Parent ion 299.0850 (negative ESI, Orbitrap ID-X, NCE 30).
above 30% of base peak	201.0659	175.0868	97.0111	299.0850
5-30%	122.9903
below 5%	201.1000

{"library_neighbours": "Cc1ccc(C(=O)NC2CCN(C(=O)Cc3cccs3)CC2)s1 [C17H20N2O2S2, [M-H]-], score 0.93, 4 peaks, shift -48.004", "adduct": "[M-H]-", "candidate_formulas": "C16H16N2O2S (-3.2 ppm), C14H10F2N6 (-4.1 ppm), C9H21N2O5PS (+4.7 ppm); 25 CHNOPSFCl formulas within 5 ppm", "formula": "C16H16N2O2S", "fragments": "201.0659 C11H9N2O2-; 175.0868 C10H11N2O-; 97.0111 C5H5S-", "smiles": "CCN1C(=O)Cc2cc(NC(=O)Cc3cccs3)ccc21", "name": "N-(1-ethyl-2-oxoindolin-5-yl)-2-(thiophen-2-yl)acetamide"}
